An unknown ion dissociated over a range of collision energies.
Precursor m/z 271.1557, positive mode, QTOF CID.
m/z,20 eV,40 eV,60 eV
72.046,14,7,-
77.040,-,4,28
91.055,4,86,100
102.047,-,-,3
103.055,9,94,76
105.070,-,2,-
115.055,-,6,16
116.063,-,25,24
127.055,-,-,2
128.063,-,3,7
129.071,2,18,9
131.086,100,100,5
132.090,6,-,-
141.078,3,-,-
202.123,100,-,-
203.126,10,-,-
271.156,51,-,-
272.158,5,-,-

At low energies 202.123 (C13H16NO+) dominates the spectrum; 91.055 (C7H7+) does so at high energies.
Precursor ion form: [M+H]+. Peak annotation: 202.123 C13H16NO+; 131.086 C10H11+; 129.071 C10H9+; 116.063 C9H8+; 115.055 C9H7+; 103.055 C8H7+; 91.055 C7H7+; 77.040 C6H5+. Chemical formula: C15H18N4O. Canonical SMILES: O=C(CCn1ccnn1)NCC1(c2ccccc2)CC1. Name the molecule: N-[(1-phenylcyclopropyl)methyl]-3-(1H-1,2,3-triazol-1-yl)propanamide.
